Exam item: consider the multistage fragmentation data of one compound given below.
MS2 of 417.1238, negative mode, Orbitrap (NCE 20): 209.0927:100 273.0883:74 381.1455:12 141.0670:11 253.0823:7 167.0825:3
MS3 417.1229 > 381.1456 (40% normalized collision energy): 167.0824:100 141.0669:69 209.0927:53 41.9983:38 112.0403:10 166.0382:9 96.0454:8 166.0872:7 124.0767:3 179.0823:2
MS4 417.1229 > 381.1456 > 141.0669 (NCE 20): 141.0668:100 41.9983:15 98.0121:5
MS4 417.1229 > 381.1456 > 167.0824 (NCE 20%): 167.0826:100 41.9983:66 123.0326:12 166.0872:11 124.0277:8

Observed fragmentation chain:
C18H23ClFN2O6- -(ClH)-> C18H22FN2O6- -(C12H13FO4)-> C6H9N2O2-
C18H23ClFN2O6- -(ClH)-> C18H22FN2O6- -(C10H11FO4)-> C8H11N2O2-
1. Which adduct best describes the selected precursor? [M+Cl]-
2. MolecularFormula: C18H23FN2O6
3. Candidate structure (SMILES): O=C(O)CC(NC(=O)C(NC(=O)OCc1ccccc1)C(C)C)C(=O)CF
